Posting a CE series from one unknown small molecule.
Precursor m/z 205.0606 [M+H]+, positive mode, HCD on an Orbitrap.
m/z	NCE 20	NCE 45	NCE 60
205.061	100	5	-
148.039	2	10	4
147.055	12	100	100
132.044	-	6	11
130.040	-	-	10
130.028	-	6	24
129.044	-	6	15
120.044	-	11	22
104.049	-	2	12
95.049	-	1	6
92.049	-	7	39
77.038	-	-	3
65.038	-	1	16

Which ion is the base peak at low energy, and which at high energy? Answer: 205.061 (C10H9N2O3+) and 147.055 (C8H7N2O+), respectively.
- What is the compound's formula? C10H8N2O3
- Structure, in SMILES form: OC(=O)Cn1cnc2ccccc2c1=O
